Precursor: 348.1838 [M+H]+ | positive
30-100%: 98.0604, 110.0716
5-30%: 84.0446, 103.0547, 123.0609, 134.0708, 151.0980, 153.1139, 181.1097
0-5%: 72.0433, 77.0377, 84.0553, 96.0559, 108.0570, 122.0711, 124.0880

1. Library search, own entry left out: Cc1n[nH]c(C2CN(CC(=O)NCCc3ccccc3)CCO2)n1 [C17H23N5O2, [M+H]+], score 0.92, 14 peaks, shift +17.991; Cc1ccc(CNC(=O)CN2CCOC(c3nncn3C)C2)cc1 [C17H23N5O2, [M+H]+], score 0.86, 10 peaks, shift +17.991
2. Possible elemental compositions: C12H25F4N5S (-0.4 ppm), C11H28Cl2FN7 (-0.6 ppm), C17H22FN5O2 (+2.2 ppm), C16H30ClN3OS (-9.5 ppm); 40 CHNOPSFCl formulas within 10 ppm
3. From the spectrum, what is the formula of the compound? C17H22FN5O2
4. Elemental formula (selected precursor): C17H23FN5O2+
5. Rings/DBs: 9
6. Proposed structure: Cc1n[nH]c(C2CN(CC(=O)NCCc3ccc(F)cc3)CCO2)n1
7. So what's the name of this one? N-[2-(4-fluorophenyl)ethyl]-2-[2-(3-methyl-1H-1,2,4-triazol-5-yl)morpholin-4-yl]acetamide
8. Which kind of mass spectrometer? Bruker timsTOF Pro 2
9. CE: 60 eV
10. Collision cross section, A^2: 176.2
